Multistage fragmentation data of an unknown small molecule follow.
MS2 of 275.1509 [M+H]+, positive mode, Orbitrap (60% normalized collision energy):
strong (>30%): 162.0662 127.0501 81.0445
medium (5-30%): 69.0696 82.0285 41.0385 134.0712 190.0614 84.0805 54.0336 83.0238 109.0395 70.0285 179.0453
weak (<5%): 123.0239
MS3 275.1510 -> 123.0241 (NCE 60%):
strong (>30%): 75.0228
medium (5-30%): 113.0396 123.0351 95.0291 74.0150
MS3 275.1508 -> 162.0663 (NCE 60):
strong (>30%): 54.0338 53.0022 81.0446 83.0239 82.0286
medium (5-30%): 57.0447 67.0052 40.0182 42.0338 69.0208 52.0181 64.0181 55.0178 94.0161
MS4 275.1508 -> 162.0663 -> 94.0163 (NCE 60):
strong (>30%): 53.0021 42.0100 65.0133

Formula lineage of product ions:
C14H19N4O2+ -(C6H11NO)-> C8H8N3O+
FORMULA	C14H18N4O2
SMILES	COc1ccc2nc(C)c(C(=O)N3CCCCC3)n2n1
